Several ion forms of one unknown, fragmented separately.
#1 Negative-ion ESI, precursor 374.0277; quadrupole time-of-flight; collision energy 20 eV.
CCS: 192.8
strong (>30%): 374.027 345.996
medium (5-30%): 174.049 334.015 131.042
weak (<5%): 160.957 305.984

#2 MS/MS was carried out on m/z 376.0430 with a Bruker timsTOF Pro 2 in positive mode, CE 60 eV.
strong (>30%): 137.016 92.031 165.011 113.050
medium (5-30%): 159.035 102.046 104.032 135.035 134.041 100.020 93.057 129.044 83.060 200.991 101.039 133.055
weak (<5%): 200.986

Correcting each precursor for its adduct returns 375.0350 from 374.0277 as [M-H]-, 375.0357 from 376.0430 as [M+H]+.
1. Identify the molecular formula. C15H13Cl2F2N3O2
2. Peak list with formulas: from the [M+H]+ precursor, 133.055 C5H7F2N2+, 113.050 C5H6FN2+, 83.060 C4H7N2+
3. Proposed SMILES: Cn1ncc(C(=O)NC2CCOc3c2ccc(Cl)c3Cl)c1C(F)F
